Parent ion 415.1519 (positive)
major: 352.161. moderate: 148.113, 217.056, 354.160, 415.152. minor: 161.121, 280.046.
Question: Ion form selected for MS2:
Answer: [M+H]+
Question: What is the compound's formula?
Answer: C22H26N2O2S2
Question: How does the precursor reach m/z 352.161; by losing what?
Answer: CH3OS
Question: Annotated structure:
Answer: CCN(CCNC(=O)c1sc2ccccc2c1CS(C)=O)c1ccccc1C
Question: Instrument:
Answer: Bruker timsTOF Pro 2
Question: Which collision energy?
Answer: 20 eV
Question: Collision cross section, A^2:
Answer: 195.5
